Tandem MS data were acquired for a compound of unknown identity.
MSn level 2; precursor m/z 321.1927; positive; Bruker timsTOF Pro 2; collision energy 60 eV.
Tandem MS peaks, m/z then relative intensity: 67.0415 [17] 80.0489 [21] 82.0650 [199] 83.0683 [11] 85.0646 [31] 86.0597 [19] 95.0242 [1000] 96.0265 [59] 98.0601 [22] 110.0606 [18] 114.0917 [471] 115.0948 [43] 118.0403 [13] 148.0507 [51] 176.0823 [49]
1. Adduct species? [M+H]+
2. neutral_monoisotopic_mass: 320.1848
3. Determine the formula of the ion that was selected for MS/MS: C16H25N4O3+
4. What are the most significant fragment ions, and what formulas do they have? 176.0823 C9H10N3O+; 148.0507 C7H6N3O+; 114.0917 C6H12NO+; 95.0242 C4H3N2O+; 85.0646 C5H9O+; 82.0650 C5H8N+
5. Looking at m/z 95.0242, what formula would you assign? C4H3N2O+
6. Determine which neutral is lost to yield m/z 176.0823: C7H15NO2
7. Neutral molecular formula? C16H24N4O3
8. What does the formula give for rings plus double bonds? 7
9. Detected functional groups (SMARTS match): amide, methoxy, pyrrolidine, pyrazole
10. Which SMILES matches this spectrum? C1CCC(n2nccc2C(=O)N2CCCC2(COC)C(N)=O)C1
